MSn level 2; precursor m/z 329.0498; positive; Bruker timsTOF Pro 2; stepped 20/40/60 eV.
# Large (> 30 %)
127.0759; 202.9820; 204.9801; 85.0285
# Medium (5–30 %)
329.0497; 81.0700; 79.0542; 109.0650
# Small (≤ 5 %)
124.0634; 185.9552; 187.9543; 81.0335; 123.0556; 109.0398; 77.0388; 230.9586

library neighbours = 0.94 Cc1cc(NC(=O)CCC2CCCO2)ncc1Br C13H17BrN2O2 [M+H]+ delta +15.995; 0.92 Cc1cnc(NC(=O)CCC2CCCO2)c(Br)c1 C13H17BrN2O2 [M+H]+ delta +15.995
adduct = [M+H]+
neutral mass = 328.0423
formula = C13H17BrN2O3
precursor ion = C13H18BrN2O3+
fragments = 202.9820 C6H8BrN2O+; 127.0759 C7H11O2+; 85.0285 C4H5O2+; 81.0700 C6H9+; 79.0542 C6H7+
rdbe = 6
smiles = COc1cc(NC(=O)CCC2CCCO2)ncc1Br
